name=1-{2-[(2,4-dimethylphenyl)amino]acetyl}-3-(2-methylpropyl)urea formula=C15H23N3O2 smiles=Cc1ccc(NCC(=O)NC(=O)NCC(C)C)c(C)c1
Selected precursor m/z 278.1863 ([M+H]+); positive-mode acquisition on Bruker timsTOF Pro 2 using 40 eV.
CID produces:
major, over 30% | 134.097 [C9H12N+]
moderate, 5 to 30% | 105.070 [C8H9+], 121.089 [C8H11N+]
minor, up to 5% | 91.054 [C7H7+], 101.035 [C3H5N2O2+], 106.065 [C7H8N+], 107.085 [C8H11+]
Ion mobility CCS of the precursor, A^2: 174.1
